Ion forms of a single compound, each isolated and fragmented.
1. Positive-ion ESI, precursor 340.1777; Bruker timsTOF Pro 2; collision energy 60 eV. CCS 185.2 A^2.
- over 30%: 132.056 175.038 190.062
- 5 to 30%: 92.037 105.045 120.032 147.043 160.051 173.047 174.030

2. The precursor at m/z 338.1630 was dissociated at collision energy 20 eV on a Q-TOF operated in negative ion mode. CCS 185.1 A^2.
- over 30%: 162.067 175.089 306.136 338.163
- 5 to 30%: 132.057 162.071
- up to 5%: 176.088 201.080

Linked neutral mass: 339.1704 from 340.1777 as [M+H]+, 339.1703 from 338.1630 as [M-H]-
Formula	C18H21N5O2
Fragments	from the [M-H]- precursor, 201.080 C10H9N4O-, 175.089 C10H11N2O-
Smiles	COc1c(C(=O)NC(C)CNc2ccccc2)cnc2c1cnn2C
